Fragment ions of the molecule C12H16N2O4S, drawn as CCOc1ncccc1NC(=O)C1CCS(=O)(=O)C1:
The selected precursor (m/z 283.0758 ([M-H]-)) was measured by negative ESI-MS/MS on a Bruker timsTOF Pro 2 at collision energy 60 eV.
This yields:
data:
- [63.9627, 100.0]
- [64.9716, 11.1]
- [90.9858, 35.9]
- [108.0318, 9.3]
- [108.0352, 3.6]
- [109.0411, 46.0]
- [119.0241, 2.4]
- [121.0409, 2.9]
- [135.0193, 68.0]
- [173.0713, 2.4]
Ion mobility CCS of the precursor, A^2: 165.0
